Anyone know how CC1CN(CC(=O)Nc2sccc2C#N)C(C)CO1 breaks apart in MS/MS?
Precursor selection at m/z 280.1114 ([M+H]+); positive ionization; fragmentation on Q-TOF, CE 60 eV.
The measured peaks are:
| M/Z | relative abundance |
| :-: | :-: |
| 70.065 | 98 |
| 71.073 | 15 |
| 84.081 | 19 |
| 85.089 | 14 |
| 86.060 | 22 |
| 94.065 | 13 |
| 95.073 | 13 |
| 98.097 | 23 |
| 110.006 | 21 |
| 110.097 | 33 |
| 125.018 | 9 |
| 126.091 | 12 |
| 128.107 | 100 |
| 137.018 | 18 |
| 138.036 | 9 |
| 150.025 | 14 |
